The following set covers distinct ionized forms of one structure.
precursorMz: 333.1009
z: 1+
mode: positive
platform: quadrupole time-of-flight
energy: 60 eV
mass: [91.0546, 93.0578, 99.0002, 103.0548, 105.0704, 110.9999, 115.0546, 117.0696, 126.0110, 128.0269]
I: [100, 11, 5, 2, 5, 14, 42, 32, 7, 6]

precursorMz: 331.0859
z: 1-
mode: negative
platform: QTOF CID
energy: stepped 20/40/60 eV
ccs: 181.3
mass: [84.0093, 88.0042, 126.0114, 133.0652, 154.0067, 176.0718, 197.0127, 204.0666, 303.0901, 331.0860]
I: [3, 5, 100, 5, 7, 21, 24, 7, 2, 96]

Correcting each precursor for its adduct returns 332.0936 from 333.1009 as [M+H]+; 332.0932 from 331.0859 as [M-H]-.
{"formula": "C17H17ClN2O3", "fragments": "from the [M+H]+ precursor, 117.0696 C9H9+, 115.0546 C9H7+, 110.9999 C6H4Cl+, 93.0578 C6H7N+, 91.0546 C7H7+", "smiles": "O=C(Nc1cccc(Cl)c1)C(=O)NC(CO)Cc1ccccc1"}
